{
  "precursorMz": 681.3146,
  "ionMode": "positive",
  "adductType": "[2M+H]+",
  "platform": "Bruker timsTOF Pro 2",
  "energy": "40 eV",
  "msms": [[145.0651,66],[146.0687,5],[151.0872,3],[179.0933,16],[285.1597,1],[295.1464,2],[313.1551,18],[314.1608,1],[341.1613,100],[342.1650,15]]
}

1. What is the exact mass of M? 340.1535
2. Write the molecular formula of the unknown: C18H20N4O3
3. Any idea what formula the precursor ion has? C36H41N8O6+
4. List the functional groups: carboxylic acid; amide; benzene ring
5. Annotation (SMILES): O=C(NC1CC(C(=O)O)CC1n1ccnn1)c1ccc2c(c1)CCC2
6. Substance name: (3R,4S)-3-(2,3-dihydro-1H-indene-5-amido)-4-(1H-1,2,3-triazol-1-yl)cyclopentane-1-carboxylic acid
